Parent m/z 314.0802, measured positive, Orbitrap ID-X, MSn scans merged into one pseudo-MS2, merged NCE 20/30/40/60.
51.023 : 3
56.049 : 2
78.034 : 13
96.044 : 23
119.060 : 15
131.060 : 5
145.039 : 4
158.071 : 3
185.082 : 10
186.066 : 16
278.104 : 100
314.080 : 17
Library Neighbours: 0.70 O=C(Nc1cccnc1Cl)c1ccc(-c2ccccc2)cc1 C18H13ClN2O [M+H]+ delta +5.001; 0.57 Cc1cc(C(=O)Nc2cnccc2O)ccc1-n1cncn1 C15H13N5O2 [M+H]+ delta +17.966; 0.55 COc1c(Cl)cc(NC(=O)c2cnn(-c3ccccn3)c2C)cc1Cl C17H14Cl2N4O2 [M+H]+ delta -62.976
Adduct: [M+H]+
Formula: C15H12ClN5O
Fragments: 278.104 C15H12N5O+, 186.066 C10H8N3O+, 185.082 C10H9N4+, 158.071 C9H8N3+, 78.034 C5H4N+
Neutral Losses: ClH (hydrogen chloride) to 278.104
Smiles: Cc1c(C(=O)Nc2cccnc2Cl)cnn1-c1ccccn1
Name: N-(2-chloro-3-pyridinyl)-5-methyl-1-(2-pyridinyl)-1H-pyrazole-4-carboxamide
